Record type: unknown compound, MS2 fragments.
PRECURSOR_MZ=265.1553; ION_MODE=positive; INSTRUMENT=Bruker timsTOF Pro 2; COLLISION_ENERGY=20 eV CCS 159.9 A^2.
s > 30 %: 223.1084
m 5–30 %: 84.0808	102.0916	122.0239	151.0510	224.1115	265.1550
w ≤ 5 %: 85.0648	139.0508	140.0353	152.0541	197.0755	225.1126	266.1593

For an [M+H]+ ion, the uncharged species has mass 265.1553 - 1.0073 = 264.1480 Da.
12 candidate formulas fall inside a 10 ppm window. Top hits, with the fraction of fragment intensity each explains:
C7H20N8OS -0.2 ppm, 79%
C14H20N2O3 +2.4 ppm, 87%
C9H21ClN6O +5.6 ppm, 86%
C14H20N2O3 accounts for the largest share of fragment intensity and is selected (+2.4 ppm, RDBE 6).
MS2 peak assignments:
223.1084 C11H15N2O3+, loss of propene (C3H6)
151.0510 C7H7N2O2+, loss of C7H14O
122.0239 C6H4NO2+, loss of C8H17NO
102.0916 C5H12NO+, loss of C9H9NO2
84.0808 C5H10N+, loss of C9H11NO3
Identity: {3-methyl-1-[3-(propan-2-yloxy)pyridine-2-carbonyl]azetidin-3-yl}methanol, C14H20N2O3, structure CC(C)Oc1cccnc1C(=O)N1CC(C)(CO)C1.
